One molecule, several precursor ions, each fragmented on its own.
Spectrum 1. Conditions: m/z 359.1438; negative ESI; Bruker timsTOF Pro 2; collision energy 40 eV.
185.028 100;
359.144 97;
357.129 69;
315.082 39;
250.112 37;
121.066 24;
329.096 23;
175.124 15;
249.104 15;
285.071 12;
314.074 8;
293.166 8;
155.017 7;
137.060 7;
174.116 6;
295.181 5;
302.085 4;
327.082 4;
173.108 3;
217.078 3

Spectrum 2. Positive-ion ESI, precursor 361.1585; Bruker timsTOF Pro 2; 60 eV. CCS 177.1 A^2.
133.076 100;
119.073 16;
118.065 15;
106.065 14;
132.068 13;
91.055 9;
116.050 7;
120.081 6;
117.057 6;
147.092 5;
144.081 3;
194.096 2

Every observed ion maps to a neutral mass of 360.1511 from 359.1438 as [M-H]-, 360.1512 from 361.1585 as [M+H]+.
{"formula": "C19H24N2O3S", "fragments": "from the [M-H]- precursor, 329.096 C17H17N2O3S-; 315.082 C16H15N2O3S-; 185.028 C8H9O3S-; 175.124 C11H15N2-; 121.066 C8H9O-", "smiles": "CCCN1Cc2cccc(NS(=O)(=O)c3cccc(COC)c3)c2C1"}
